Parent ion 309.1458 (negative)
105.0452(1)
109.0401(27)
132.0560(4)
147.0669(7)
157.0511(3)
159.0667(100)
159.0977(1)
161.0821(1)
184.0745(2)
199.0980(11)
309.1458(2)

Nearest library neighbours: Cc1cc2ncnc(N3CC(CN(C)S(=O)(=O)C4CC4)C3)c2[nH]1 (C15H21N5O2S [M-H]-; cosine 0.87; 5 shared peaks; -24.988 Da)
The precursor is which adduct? [M-H]-
Q: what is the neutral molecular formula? C16H18N6O
Q: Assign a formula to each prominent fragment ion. 199.0980 C11H11N4-; 159.0667 C8H7N4-; 157.0511 C8H5N4-; 147.0669 C7H7N4-; 132.0560 C7H6N3-; 109.0401 C5H5N2O-
Proposed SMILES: Cc1ccc(=O)n(CC2CN(c3ncnc4cc(C)[nH]c34)C2)n1
MS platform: Orbitrap ID-X
Collision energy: 45% (normalized)
